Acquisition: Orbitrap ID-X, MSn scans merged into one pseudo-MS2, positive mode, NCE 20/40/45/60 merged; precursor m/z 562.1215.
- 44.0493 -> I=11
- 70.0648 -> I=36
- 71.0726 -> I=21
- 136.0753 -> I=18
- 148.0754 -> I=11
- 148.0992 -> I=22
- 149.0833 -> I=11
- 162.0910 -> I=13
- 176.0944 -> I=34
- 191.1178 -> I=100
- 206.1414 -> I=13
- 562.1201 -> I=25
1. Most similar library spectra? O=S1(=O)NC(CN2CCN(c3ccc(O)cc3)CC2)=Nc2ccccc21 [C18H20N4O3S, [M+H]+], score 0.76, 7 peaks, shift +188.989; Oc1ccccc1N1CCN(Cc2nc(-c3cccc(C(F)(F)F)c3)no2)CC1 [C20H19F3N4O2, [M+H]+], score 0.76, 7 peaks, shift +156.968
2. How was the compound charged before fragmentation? [M+H]+
3. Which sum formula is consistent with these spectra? C23H28BrN7O3S
4. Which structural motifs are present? methoxy; tertiary amine; aniline nitrogen; sulfonamide; benzene ring; piperazine; pyrimidine
5. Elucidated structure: CNS(=O)(=O)c1ccccc1Nc1nc(Nc2ccc(N3CCN(C)CC3)cc2OC)ncc1Br
6. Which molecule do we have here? ALK inhibitor 1
